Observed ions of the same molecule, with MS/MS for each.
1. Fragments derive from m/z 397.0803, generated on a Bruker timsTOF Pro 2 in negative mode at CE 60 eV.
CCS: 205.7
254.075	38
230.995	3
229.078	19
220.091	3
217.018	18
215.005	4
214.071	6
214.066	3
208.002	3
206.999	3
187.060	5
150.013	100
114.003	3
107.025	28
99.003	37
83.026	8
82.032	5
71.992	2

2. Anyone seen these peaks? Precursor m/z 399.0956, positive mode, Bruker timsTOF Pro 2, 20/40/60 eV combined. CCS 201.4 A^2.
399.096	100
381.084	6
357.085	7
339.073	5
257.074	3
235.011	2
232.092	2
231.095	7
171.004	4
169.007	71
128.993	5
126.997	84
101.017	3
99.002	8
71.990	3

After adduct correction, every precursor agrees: 398.0876 from 397.0803 as [M-H]-; 398.0883 from 399.0956 as [M+H]+.
Predicted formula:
C19H18N4O2S2
Peak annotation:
from the [M-H]- precursor, 114.003 C4H4NOS-, 99.003 C3H3N2S-
Give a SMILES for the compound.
CC(=O)Nc1nc(C(=O)Nc2nc3c(s2)CC(c2ccccc2)CC3)cs1
